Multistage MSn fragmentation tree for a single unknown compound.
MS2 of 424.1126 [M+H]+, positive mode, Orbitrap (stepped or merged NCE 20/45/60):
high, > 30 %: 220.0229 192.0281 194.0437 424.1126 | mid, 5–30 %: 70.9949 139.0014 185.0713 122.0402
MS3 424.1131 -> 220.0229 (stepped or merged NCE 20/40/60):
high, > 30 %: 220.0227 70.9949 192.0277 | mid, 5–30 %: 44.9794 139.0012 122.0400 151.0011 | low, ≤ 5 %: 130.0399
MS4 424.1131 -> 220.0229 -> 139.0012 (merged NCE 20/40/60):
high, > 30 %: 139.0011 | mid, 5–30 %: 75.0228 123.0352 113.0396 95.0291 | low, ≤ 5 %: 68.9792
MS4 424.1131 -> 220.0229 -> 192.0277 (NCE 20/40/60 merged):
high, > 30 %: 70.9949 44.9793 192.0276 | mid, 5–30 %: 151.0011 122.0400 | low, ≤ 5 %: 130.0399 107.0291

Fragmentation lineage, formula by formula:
C22H19FN3O3S+ -(C11H12N2O2)-> C11H7FNOS+ -(CO)-> C10H7FNS+
Provide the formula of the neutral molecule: C22H18FN3O3S. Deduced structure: Cc1nc(-c2ccccc2F)sc1C(=O)NC(Cc1c[nH]c2ccccc12)C(=O)O.
